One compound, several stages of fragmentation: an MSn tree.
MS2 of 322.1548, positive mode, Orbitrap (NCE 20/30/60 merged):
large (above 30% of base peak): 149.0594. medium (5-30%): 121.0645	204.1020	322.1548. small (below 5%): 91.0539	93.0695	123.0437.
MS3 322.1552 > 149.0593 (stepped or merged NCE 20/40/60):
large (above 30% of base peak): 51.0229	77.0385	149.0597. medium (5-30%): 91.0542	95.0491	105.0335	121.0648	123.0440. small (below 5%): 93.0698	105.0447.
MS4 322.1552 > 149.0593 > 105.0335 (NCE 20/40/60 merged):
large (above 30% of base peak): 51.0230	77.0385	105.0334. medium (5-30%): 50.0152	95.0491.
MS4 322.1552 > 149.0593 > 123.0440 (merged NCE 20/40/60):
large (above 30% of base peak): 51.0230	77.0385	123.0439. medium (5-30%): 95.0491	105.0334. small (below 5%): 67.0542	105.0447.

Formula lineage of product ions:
C19H20N3O2+ -(C10H11N3)-> C9H9O2+ -(C2H4O)-> C7H5O+
C19H20N3O2+ -(C10H11N3)-> C9H9O2+ -(C2H2)-> C7H7O2+
{"adduct": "[M+H]+", "formula": "C19H19N3O2", "smiles": "c1ccc2c(c1)ncn2C1CN(Cc2ccc3c(c2)OCCO3)C1"}
